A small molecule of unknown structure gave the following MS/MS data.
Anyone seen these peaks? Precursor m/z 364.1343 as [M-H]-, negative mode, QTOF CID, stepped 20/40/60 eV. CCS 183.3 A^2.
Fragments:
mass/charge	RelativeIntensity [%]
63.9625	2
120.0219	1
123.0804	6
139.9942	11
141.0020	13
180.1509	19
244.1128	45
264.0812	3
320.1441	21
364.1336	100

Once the [M-H]- adduct is accounted for, M = 364.1343 + 1.0073 = 365.1416 Da.
formula_candidates=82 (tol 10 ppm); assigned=C17H23N3O4S; error=+1.8 ppm; rdbe=8
Explaining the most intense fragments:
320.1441 C16H22N3O2S-, loss of carbon dioxide (CO2)
244.1128 C10H18N3O2S-, loss of C7H4O2
180.1509 C10H18N3-, loss of C7H4O4S
141.0020 C6H5O2S-, loss of C11H17N3O2
Parts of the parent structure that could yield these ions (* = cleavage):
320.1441 *c1cccc(S(=O)(=O)Nc2cnn(CC(C)C)c2C(C)C)c1
244.1128 *S(=O)(=O)Nc1cnn(CC(C)C)c1C(C)C
180.1509 *Nc1cnn(CC(C)C)c1C(C)C
141.0020 *c1cccc(S(*)(=O)=O)c1
Identification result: 3-{[1-(2-methylpropyl)-5-(propan-2-yl)-1H-pyrazol-4-yl]sulfamoyl}benzoic acid (C17H23N3O4S) with SMILES CC(C)Cn1ncc(NS(=O)(=O)c2cccc(C(=O)O)c2)c1C(C)C.
Isomers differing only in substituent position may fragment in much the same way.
